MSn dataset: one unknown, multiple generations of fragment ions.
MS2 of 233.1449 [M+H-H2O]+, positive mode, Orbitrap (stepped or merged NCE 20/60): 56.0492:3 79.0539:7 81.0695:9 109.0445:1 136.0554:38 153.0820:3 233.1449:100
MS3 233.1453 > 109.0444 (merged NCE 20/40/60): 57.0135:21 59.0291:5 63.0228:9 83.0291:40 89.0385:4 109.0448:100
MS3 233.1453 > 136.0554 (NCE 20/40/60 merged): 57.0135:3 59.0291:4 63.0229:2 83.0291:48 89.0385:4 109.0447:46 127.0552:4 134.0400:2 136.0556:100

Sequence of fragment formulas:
C14H18FN2+ -(C7H12N2)-> C7H6F+
C14H18FN2+ -(C6H11N)-> C8H7FN+
Question: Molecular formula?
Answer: C14H19FN2O
Question: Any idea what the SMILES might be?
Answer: Cc1cc(F)cc(C(=O)NC2CCCC2CN)c1
